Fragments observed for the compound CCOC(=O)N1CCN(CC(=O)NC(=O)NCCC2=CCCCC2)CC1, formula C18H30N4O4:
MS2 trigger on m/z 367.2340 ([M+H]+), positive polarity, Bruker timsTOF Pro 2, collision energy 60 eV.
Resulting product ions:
MZ: 143.0822; ab: 1000; ion: C6H11N2O2+
MZ: 99.0921; ab: 836; ion: C5H11N2+
MZ: 171.1134; ab: 720; ion: C8H15N2O2+
MZ: 97.0764; ab: 583; ion: C5H9N2+
MZ: 125.0714; ab: 242; ion: C6H9N2O+
MZ: 142.0741; ab: 239; ion: C6H10N2O2+
MZ: 98.0838; ab: 128; ion: C5H10N2+
MZ: 84.0683; ab: 110; ion: C4H8N2+
MZ: 168.0772; ab: 92; ion: C7H10N3O2+
MZ: 99.0556; ab: 88; ion: C4H7N2O+
MZ: 70.0653; ab: 73; ion: C4H8N+
MZ: 109.1018; ab: 72; ion: C8H13+
Ion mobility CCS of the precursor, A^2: 201.4
